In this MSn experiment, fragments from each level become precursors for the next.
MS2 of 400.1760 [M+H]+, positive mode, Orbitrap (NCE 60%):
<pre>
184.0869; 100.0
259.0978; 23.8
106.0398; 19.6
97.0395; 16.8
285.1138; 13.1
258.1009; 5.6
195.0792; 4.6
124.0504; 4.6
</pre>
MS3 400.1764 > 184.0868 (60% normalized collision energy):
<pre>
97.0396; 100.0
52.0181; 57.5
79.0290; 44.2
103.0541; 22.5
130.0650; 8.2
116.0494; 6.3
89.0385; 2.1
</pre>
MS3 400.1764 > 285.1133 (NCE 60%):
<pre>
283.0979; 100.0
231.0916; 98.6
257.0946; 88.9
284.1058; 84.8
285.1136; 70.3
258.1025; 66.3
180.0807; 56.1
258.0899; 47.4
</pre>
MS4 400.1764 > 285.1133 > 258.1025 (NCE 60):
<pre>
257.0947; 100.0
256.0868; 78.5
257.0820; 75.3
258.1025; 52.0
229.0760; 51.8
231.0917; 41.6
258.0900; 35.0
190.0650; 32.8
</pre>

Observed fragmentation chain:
C23H22N5O2+ -(C5H9NO2)-> C18H13N4+ -(CHN)-> C17H12N3+
formula: C23H21N5O2
smiles: O=C(c1cccc(Nc2c(-c3ccccc3)nc3cnccn23)c1)N1CCOCC1
name: N-[3-(MORPHOLINE-4-CARBONYL)PHENYL]-2-PHENYLIMIDAZO[1,2-A]PYRAZIN-3-AMINE
